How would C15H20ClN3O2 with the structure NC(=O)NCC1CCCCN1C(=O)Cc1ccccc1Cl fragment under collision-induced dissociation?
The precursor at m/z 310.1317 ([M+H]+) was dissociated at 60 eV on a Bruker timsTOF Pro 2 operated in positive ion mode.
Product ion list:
s (30-100%): 125.016 [C7H6Cl+]
m (5-30%): 79.055 [C6H7+],89.039 [C7H5+],90.047 [C7H6+],98.097 [C6H12N+],141.103 [C7H13N2O+]
w (0-5%): 81.070 [C6H9+],96.079 [C6H10N+],99.000,140.119 [C7H14N3+]
